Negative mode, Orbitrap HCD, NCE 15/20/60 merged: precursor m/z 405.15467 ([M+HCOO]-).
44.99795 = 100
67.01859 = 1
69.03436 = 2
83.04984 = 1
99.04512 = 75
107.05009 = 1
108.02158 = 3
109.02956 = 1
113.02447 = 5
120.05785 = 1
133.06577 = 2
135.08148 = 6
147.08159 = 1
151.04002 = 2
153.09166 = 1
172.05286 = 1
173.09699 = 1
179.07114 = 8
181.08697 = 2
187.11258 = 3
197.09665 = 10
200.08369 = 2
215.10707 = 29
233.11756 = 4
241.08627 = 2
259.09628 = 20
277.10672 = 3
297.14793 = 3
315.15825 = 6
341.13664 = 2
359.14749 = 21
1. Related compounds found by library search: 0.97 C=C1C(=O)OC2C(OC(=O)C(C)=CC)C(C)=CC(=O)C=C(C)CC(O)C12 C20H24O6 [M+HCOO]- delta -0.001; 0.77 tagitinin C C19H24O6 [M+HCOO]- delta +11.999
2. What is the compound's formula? C20H24O6
3. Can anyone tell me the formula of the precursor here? C21H25O8-
4. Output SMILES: C=C1C(=O)OC2CC(C)=CC(=O)C=C(C)C(OC(=O)C(C)=CC)C(O)C12
